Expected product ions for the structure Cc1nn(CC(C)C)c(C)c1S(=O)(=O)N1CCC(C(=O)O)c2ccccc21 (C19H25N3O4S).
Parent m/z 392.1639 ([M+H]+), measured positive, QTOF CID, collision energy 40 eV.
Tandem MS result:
95.061 (2, C5H7N2+), 96.069 (5, C5H8N2+), 97.077 (4, C5H9N2+), 109.077 (9, C6H9N2+), 130.066 (26, C9H8N+), 132.082 (65, C9H10N+), 137.109 (4, C8H13N2+), 148.077 (2, C9H10NO+), 152.132 (100, C9H16N2+), 159.023 (9), 161.039 (7), 176.072 (2, C10H10NO2+), 177.079 (63, C10H11NO2+), 215.086 (30), 217.102 (6)
